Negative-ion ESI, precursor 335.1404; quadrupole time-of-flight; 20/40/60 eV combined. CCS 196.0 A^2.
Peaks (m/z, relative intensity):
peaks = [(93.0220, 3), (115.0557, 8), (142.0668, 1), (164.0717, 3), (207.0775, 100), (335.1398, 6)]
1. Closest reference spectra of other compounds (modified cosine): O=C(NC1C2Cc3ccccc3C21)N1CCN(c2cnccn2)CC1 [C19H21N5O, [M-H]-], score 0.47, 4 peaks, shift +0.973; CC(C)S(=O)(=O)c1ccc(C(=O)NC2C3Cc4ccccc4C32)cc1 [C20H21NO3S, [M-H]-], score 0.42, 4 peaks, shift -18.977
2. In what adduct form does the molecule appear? [M-H]-
3. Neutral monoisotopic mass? 336.1474
4. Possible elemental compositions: C20H20N2O3 (+0.8 ppm), C15H21ClN6O (+3.4 ppm), C17H30Cl2S (+9.4 ppm); 53 CHNOPSFCl formulas within 10 ppm
5. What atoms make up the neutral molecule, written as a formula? C20H20N2O3
6. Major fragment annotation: 207.0775 C10H11N2O3-, 115.0557 C9H7-
7. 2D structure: O=C(NC1C2Cc3ccccc3C21)c1ccnc(OC2CCOC2)c1
